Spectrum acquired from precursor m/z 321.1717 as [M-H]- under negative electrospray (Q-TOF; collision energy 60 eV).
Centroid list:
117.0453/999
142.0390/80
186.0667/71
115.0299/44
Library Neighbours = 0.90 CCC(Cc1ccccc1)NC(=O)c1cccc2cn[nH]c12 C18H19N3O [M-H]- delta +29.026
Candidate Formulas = C19H22N4O (-1.2 ppm), C18H26O5 (+3.0 ppm), C17H27N2O2P (-6.3 ppm); 23 CHNOPSFCl formulas within 10 ppm
Formula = C19H22N4O
Smiles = CN(C)CC(Cc1ccccc1)NC(=O)c1cccc2cn[nH]c12
